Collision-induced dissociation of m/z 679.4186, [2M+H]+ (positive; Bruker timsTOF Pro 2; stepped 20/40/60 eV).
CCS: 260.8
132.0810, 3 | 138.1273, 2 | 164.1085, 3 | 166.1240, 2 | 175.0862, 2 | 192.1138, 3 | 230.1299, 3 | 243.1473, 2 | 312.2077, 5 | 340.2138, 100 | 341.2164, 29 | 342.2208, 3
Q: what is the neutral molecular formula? C19H25N5O. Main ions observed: 340.2138 C19H26N5O+; 192.1138 C10H14N3O+. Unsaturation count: 10. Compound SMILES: Cc1c(C(=O)N2CCCC2c2cccnc2)nnn1CC1CCCC1.
